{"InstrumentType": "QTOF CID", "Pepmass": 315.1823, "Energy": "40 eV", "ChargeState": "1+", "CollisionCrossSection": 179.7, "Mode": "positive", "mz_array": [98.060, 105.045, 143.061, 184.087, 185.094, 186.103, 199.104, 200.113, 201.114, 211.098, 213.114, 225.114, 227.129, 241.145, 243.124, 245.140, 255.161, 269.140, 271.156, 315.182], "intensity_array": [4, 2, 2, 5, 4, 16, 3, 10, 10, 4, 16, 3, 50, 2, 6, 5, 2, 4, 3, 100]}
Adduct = [M+H]+
Neutral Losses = C4H8O2 (C4H8O2) to 227.129
Formula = C17H22N4O2
Smiles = Cc1nc(-c2ccncc2)nc(N2CCOC(CO)CC2)c1C
